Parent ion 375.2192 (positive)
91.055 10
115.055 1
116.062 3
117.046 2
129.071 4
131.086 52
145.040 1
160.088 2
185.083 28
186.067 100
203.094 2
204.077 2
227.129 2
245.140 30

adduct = [M+H-H2O]+
formula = C23H28N4O2
smiles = CC1CCN(c2cc(C(=O)NC3CCN(C(=O)c4ccccc4)CC3)ccn2)C1
name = N-(1-benzoylpiperidin-4-yl)-2-(3-methylpyrrolidin-1-yl)pyridine-4-carboxamide
instrument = Bruker timsTOF Pro 2
collision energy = 40 eV
ccs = 195.2
